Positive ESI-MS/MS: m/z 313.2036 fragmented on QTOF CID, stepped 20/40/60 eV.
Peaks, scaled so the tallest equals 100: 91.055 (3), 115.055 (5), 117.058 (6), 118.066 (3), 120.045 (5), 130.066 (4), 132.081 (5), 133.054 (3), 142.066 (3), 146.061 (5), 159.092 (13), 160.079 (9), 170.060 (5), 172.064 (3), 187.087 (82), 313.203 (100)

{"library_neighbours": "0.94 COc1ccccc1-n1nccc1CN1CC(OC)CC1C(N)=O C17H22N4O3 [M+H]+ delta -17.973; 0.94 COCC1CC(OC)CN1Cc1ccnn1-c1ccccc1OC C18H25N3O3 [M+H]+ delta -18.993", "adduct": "[M+H]+", "neutral_mass": "312.1950", "candidate_formulas": "C18H24N4O (+4.2 ppm), C8H22F2N10O (+5.5 ppm), C18H32S2 (+5.7 ppm); 18 CHNOPSFCl formulas within 10 ppm", "formula": "C18H24N4O", "groups": "methoxy; secondary amine; tertiary amine; benzene ring; piperidine; pyrrolidine; pyrazole", "smiles": "COc1ccccc1-n1nccc1CN1CC2CCCNC2C1"}
